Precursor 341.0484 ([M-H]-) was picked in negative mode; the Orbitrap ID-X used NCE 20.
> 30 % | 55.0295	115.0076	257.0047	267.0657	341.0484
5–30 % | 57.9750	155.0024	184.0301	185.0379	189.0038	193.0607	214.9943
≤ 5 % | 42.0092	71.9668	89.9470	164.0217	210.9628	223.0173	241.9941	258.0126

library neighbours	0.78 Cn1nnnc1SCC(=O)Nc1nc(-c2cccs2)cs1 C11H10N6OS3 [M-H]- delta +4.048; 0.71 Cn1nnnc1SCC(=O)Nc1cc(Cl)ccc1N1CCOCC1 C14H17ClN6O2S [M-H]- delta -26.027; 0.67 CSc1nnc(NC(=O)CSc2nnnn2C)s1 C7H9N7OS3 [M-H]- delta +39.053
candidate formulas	C12H12F5N2O2P (+0.1 ppm), C11H9ClF2N8O (+0.2 ppm), C16H16F2O2S2 (-0.9 ppm), C11H14N6O3S2 (-3.5 ppm), C10H13ClF6N2O2 (-3.8 ppm); 64 CHNOPSFCl formulas within 5 ppm
formula	C11H14N6O3S2
fragments	257.0047 C9H9N2O3S2-; 241.9941 C9H8NO3S2-; 57.9750 CNS-
rdbe	8
smiles	CCOC(=O)c1sc(NC(=O)CSc2nnnn2C)nc1C
